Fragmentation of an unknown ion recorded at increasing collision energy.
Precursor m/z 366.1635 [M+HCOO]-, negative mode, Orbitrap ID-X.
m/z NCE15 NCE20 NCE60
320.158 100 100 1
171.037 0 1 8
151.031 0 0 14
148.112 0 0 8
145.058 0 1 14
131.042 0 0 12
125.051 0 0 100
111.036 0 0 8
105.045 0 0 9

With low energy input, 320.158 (C17H20F2N3O-) is the prominent product ion; with high energy input, 125.051 (C6H6FN2-) is.
Fragments	320.158 C17H20F2N3O-; 145.058 C6H7F2N2-; 131.042 C5H5F2N2-; 125.051 C6H6FN2-
Formula	C17H21F2N3O
Smiles	CCC(C)c1ccc(NC(=O)Cn2nc(C(F)F)cc2C)cc1
